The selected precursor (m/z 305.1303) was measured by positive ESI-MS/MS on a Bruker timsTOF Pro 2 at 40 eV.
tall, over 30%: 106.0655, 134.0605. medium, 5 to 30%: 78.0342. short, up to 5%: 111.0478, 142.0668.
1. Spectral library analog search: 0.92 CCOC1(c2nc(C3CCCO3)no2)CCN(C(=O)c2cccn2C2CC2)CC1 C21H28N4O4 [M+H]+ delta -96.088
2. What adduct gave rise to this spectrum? [M+H]+
3. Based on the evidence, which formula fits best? C16H17FN2O3
4. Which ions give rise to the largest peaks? 134.0605 C8H8NO+, 106.0655 C7H8N+, 78.0342 C5H4N+
5. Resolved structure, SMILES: COc1cc(OC)c(NC(=O)CCc2ccccn2)cc1F
6. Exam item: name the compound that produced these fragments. N-(5-fluoro-2,4-dimethoxyphenyl)-3-(pyridin-2-yl)propanamide
